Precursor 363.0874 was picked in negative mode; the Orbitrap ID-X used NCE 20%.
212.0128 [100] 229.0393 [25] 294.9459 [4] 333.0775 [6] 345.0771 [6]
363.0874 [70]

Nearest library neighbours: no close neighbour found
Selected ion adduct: [M-H]-
What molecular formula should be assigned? C14H16N6O4S
Which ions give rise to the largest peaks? 345.0771 C14H13N6O3S-, 229.0393 C7H9N4O3S-, 212.0128 C7H6N3O3S-
Which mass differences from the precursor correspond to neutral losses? H2O (water) to 345.0771
Suggested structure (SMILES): c1(=O)[nH]c2ccc(S(=O)(=O)NCc3nc(C4CCCO4)n[nH]3)cc2[nH]1
